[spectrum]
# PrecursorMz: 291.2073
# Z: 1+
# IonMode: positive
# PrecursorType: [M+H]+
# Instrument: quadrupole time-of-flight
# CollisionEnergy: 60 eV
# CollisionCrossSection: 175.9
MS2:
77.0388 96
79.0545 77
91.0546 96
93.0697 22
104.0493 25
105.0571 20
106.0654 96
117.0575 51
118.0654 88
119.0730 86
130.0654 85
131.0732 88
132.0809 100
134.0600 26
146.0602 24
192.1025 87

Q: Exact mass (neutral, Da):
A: 290.1994
Q: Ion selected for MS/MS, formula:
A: C17H27N2O2+
Q: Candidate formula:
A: C17H26N2O2
Q: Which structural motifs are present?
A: amide; alcohol; aniline nitrogen; benzene ring; piperidine
Q: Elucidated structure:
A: Cc1cc(C(=O)N2CCCCC2C)ccc1NCCCO
